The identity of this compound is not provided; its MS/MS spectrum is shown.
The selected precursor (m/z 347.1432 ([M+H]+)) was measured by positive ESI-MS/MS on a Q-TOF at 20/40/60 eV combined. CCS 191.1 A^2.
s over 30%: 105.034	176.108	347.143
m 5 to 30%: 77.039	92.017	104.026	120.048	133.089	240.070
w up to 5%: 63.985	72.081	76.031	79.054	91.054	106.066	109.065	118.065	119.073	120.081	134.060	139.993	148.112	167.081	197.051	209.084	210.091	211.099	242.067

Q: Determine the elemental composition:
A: C18H22N2O3S
Q: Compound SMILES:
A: c1(S(=O)(=O)N(CC)CC)ccc(C(=O)Nc2cccc(C)c2)cc1
